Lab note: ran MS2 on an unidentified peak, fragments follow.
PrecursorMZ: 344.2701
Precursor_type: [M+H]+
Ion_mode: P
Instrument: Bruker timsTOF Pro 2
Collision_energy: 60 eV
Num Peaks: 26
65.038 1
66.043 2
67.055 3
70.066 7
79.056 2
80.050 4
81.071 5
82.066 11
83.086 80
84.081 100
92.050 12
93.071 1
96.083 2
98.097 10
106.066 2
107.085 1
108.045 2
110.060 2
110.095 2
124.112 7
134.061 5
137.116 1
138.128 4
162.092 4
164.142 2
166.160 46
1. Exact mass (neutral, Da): 343.2624
2. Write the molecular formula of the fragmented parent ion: C21H34N3O+
3. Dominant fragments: 166.160 C11H20N+; 124.112 C8H14N+; 98.097 C6H12N+; 92.050 C6H6N+; 84.081 C5H10N+; 83.086 C6H11+; 82.066 C5H8N+; 70.066 C4H8N+
4. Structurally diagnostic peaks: 84.081 = tetrahydropyridinium (piperidine type)
5. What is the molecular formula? C21H33N3O
6. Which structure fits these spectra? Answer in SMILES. C1(N2CCC(NC3CCCOC3c3ccncc3)CC2)CCCCC1
